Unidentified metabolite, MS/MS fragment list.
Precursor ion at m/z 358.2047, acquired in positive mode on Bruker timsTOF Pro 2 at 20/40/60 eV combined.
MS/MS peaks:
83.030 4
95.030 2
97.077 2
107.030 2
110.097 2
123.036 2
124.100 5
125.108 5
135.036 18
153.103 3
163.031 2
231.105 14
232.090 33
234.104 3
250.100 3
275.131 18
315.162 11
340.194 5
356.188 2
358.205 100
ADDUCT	[M+H]+
FORMULA	C19H24FN5O
GROUPS	amide, tertiary amine, benzene ring, piperazine, pyrrolidine, aryl fluoride
SMILES	CCCc1nc(C(=O)N2CCN3CCCC3C2)nn1-c1ccccc1F
